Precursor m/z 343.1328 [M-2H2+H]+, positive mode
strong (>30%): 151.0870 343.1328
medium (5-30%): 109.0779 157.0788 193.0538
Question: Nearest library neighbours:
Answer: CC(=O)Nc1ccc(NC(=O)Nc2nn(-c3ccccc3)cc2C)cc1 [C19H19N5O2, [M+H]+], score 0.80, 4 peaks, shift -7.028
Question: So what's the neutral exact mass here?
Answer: 346.1560
Question: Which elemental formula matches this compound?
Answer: C18H23ClN4O
Question: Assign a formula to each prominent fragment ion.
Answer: 193.0538 C10H10ClN2+, 151.0870 C8H11N2O+, 109.0779 C6H9N2+
Question: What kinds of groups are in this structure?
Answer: amide; aniline nitrogen; benzene ring; pyrrolidine; pyrazole; aryl chloride
Question: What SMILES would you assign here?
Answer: Cc1c(CCC(=O)NC2CCN(c3cccc(Cl)c3)C2)cnn1C
Question: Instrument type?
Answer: Bruker timsTOF Pro 2
Question: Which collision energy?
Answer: 20 eV
Question: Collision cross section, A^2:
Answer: 193.6
